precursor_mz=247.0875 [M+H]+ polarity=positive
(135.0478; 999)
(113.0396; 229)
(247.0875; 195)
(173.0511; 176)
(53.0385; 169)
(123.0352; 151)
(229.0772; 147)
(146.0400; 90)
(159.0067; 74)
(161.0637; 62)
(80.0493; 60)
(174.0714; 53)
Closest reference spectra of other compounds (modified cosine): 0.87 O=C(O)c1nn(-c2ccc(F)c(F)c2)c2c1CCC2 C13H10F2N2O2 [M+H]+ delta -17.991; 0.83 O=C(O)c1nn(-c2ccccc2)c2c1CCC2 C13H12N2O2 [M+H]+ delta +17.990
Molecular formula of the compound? C13H11FN2O2
Can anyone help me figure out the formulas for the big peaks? 229.0772 C13H10FN2O+; 173.0511 C10H6FN2+
What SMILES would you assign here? O=C(O)c1nn(-c2cccc(F)c2)c2c1CCC2
Instrument: Orbitrap ID-X
Energy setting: NCE 60
